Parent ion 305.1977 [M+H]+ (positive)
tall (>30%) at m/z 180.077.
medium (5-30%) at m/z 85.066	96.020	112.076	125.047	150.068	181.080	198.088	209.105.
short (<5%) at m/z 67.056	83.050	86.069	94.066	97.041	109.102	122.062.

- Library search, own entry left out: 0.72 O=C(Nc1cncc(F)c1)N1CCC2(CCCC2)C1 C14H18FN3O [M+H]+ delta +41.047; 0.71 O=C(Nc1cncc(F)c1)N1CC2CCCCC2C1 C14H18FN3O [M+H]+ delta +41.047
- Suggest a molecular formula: C16H24N4O2
- Formula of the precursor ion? C16H25N4O2+
- Product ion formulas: 209.105 C9H13N4O2+, 180.077 C8H10N3O2+, 150.068 C7H8N3O+, 125.047 C4H5N4O+, 112.076 C6H10NO+, 96.020 C3H2N3O+, 94.066 C6H8N+, 85.066 C5H9O+
- What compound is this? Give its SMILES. CC1(C)CN(C(=O)c2cn(C3CCOCC3)nn2)C1C1CC1
- Instrument: Bruker timsTOF Pro 2
- CE: 40 eV
- Collision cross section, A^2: 178.0
